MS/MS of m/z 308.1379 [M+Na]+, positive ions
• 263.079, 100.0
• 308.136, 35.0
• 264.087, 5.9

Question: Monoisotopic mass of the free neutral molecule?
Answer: 285.1477
Question: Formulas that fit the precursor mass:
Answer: C10H25Cl2N5 (-0.1 ppm), C11H22F3N3S (+0.1 ppm), C16H19N3O2 (+3.3 ppm); 20 CHNOPSFCl formulas within 10 ppm
Question: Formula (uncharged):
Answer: C16H19N3O2
Question: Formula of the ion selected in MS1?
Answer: C16H19N3NaO2+
Question: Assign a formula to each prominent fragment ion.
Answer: 264.087 C14H13N2NaO2+, 263.079 C14H12N2NaO2+
Question: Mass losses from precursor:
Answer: C2H7N (dimethylamine or ethylamine) to 263.079
Question: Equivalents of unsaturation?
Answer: 9
Question: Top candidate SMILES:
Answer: CCNC(=O)Nc1cccn(Cc2ccc(C)cc2)c1=O
Question: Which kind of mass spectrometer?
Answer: Bruker timsTOF Pro 2
Question: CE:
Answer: 20 eV
Question: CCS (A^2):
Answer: 167.8
